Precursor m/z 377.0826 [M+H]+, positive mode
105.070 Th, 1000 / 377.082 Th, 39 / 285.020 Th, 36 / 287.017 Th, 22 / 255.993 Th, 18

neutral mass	376.0745
formula	C19H18Cl2N2O2
fragments	105.070 C8H9+
smiles	Cc1ccc(CN2CC(C(=O)Nc3ccc(Cl)cc3Cl)CC2=O)cc1
instrument	Bruker timsTOF Pro 2
collision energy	20 eV
ccs	191.9
